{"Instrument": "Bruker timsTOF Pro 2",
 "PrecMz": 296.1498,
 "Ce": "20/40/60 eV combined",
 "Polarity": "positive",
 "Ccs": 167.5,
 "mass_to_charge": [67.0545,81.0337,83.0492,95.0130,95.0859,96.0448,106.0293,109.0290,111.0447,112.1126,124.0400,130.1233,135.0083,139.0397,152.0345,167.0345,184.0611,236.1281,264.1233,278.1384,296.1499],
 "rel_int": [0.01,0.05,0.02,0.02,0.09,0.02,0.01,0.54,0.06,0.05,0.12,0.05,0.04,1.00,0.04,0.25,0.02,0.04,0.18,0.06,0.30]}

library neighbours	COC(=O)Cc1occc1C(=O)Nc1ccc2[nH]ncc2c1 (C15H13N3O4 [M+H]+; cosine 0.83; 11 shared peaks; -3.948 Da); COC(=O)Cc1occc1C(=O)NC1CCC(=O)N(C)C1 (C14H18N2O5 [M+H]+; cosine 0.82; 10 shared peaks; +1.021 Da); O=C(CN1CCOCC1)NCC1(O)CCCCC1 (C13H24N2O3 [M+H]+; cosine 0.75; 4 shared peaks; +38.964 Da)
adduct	[M+H]+
formula	C15H21NO5
fragments	264.1233 C14H18NO4+; 167.0345 C8H7O4+; 139.0397 C7H7O3+; 124.0400 C6H6NO2+; 109.0290 C6H5O2+
neutral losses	CH4O (methanol) to 264.1233
groups	ester, amide, alcohol, methoxy, furan
name	methyl 2-(3-{[2-(hydroxymethyl)cyclohexyl]carbamoyl}furan-2-yl)acetate
smiles	COC(=O)Cc1occc1C(=O)NC1CCCCC1CO
